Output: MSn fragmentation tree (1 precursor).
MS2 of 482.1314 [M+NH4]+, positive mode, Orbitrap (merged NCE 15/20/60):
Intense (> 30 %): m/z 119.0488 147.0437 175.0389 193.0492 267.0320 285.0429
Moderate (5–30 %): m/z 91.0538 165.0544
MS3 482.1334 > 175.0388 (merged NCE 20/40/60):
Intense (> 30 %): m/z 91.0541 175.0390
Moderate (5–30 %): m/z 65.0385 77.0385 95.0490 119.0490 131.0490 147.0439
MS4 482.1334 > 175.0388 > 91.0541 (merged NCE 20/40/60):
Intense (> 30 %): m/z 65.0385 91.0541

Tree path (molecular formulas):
C18H28NO12S+ -(C8H21NO9S)-> C10H7O3+
Identify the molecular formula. C18H24O12S
Predicted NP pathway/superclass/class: Terpenoids; Monoterpenoids
Which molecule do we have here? paederosidic acid
2D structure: CSC(=O)OCC1=CC(O)C2C(C(=O)O)=COC(OC3OC(CO)C(O)C(O)C3O)C12
Producer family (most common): Rubiaceae
